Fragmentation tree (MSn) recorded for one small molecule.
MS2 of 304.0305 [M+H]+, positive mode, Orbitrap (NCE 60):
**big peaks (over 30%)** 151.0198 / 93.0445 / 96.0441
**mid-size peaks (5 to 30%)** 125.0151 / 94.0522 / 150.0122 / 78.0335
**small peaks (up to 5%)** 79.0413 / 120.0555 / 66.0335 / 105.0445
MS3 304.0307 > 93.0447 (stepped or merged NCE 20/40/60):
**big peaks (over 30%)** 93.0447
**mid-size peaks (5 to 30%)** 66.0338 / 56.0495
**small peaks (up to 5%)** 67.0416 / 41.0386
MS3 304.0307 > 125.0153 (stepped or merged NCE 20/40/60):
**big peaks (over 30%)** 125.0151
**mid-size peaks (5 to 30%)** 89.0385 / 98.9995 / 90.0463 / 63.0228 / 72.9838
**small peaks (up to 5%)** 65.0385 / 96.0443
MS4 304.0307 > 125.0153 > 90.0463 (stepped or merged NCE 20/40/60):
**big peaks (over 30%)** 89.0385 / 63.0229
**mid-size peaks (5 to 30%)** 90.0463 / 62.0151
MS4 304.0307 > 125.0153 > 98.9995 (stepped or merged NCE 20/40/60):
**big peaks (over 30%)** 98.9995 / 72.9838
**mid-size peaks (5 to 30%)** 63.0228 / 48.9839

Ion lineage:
C14H11ClN3OS+ -(C7H5N3OS)-> C7H6Cl+ -(Cl)-> C7H6+
C14H11ClN3OS+ -(C7H5N3OS)-> C7H6Cl+ -(C2H2)-> C5H4Cl+
Which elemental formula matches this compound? C14H10ClN3OS. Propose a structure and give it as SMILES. O=C(CSc1nnc2ccccn12)c1ccc(Cl)cc1.
